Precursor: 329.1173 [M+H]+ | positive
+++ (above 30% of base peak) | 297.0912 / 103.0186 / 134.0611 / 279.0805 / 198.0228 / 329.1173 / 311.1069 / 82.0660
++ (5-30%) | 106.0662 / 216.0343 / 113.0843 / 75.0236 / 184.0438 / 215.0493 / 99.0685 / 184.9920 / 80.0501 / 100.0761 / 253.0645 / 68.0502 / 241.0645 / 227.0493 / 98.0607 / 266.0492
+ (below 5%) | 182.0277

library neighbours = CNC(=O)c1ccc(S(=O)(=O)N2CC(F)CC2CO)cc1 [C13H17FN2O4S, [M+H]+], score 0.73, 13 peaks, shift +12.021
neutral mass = 328.1093
formula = C14H20N2O5S
fragments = 297.0912 C13H17N2O4S+; 279.0805 C13H15N2O3S+; 198.0228 C8H8NO3S+; 134.0611 C8H8NO+; 103.0186 C7H3O+
rdbe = 6
smiles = CNC(=O)c1ccc(S(=O)(=O)N2CC(OC)CC2CO)cc1
instrument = Bruker timsTOF Pro 2
collision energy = stepped 20/40/60 eV
ccs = 173.3
